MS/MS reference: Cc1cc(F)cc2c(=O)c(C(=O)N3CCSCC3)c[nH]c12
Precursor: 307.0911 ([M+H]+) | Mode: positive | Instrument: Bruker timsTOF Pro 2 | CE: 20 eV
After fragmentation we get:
204.0461=1.00 104.0533=0.35 307.0914=0.25
Ion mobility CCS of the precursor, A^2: 169.0
